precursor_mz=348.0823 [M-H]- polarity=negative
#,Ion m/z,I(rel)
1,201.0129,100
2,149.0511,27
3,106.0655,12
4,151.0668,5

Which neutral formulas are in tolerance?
C16H16FN3O3S (-0.2 ppm), C16H13F6NO (-1.6 ppm), C17H9F2N7 (+2.4 ppm); 51 CHNOPSFCl formulas within 5 ppm
Determine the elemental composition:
C16H16FN3O3S
Rings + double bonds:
10
Which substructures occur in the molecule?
amide, aniline nitrogen, sulfonamide, benzene ring, aryl fluoride
Best-matching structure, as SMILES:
Cc1ccccc1NC(=O)CN1c2cc(F)ccc2N(C)S1(=O)=O
MS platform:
Orbitrap ID-X
CE:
NCE 30%
